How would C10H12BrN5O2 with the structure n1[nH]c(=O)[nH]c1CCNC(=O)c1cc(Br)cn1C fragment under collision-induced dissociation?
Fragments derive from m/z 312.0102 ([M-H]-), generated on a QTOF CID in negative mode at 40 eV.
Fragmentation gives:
(78.9197,34)[Br-] (98.0366,100)[C3H4N3O-] (110.0365,28)[C4H4N3O-] (153.0420,51)[C5H5N4O2-] (157.9591,3)[C5H5BrN-]
(312.0107,2)[C10H11BrN5O2-]
